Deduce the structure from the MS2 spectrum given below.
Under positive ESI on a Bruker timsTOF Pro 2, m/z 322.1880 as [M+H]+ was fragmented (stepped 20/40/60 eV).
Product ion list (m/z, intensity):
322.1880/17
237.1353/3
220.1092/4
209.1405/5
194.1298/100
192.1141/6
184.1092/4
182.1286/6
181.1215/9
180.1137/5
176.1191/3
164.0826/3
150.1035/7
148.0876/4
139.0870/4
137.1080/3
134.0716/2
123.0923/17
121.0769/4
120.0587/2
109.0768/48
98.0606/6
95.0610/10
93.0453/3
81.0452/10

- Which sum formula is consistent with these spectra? C15H23N5O3
- SMILES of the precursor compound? CCn1cc(C2CN(Cc3nc(CCOC)no3)CCO2)cn1
